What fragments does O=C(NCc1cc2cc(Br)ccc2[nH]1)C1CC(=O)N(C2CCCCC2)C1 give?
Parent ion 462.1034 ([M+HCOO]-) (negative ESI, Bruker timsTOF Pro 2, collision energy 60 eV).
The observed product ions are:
idx | mass/charge | rel_int | annotation
1 | 78.918 | 6 | Br-
2 | 98.024 | 100 | C4H4NO2-
3 | 193.962 | 5 | C8H5BrN-
4 | 206.970 | 5 | C9H6BrN-
5 | 209.128 | 39 | C11H17N2O2-
6 | 222.987 | 25 | C9H8BrN2-
Ion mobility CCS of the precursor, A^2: 281.4
